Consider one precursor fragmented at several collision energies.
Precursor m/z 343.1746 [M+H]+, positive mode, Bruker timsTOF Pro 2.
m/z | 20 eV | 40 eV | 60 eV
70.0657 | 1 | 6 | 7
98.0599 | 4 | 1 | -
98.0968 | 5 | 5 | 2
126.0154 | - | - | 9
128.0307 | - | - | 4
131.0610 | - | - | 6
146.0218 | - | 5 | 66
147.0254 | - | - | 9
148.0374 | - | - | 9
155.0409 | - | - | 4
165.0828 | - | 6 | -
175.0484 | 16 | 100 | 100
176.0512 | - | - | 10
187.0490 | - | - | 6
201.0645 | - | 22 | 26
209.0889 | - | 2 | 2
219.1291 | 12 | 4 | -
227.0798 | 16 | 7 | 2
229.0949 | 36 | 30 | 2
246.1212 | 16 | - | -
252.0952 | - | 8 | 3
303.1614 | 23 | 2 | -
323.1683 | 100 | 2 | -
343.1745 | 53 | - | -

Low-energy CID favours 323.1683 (C16H21F2N4O+), whereas high-energy CID favours 175.0484 (C7H6F3N2+).
Suggest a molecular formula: C16H21F3N4O. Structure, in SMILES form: n1cc(C(F)(F)F)ccc1N1CCC(NC(=O)CNC2CC2)CC1.
